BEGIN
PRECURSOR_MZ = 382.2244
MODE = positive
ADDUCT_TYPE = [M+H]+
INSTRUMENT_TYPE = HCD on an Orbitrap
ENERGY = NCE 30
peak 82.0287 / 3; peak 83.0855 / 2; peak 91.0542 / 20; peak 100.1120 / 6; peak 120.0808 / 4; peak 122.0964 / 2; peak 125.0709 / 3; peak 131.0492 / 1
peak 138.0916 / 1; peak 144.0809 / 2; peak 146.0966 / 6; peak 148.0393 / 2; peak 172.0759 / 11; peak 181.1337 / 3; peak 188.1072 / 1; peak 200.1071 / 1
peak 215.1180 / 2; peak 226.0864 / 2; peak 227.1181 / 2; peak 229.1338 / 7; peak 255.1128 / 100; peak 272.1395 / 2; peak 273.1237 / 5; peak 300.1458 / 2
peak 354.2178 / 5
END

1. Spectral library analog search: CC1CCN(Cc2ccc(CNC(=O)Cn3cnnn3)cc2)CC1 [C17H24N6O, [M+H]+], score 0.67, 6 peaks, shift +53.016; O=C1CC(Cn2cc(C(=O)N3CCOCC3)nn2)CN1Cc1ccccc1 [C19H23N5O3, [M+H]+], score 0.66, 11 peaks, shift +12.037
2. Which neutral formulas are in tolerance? C13H29ClFN9O (+0.9 ppm), C21H27N5O2 (+1.7 ppm), C16H28ClN9 (+3.9 ppm); 18 CHNOPSFCl formulas within 5 ppm
3. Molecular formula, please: C21H27N5O2
4. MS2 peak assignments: 172.0759 C11H10NO+; 146.0966 C10H12N+; 91.0542 C7H7+
5. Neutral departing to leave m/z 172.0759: C10H18N4O
6. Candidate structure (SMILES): O=C(NC1CCCCC1)c1cn(CC2CC(=O)N(Cc3ccccc3)C2)nn1
